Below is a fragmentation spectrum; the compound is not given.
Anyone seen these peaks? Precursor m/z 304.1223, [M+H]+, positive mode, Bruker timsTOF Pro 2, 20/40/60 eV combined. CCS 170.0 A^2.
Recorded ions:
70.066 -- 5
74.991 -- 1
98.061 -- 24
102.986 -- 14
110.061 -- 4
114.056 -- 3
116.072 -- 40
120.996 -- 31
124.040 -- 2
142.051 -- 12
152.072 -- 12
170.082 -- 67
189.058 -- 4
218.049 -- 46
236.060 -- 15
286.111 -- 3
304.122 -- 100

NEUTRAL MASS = 303.1140
PRECURSOR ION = C13H22NO5S+
FRAGMENTS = 236.060 C8H14NO5S+; 218.049 C8H12NO4S+; 170.082 C8H12NO3+; 152.072 C8H10NO2+; 120.996 C3H5O3S+; 116.072 C5H10NO2+; 102.986 C3H3O2S+; 98.061 C5H8NO+
DIAGNOSTIC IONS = 70.066 = pyrrolinium (proline/pyrrolidine immonium)
FORMULA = C13H21NO5S
RDBE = 4
GROUPS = carboxylic acid, amide, sulfone, pyrrolidine
SMILES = O=C(O)C1CCN(C(=O)CCS(=O)(=O)C2CCCC2)C1
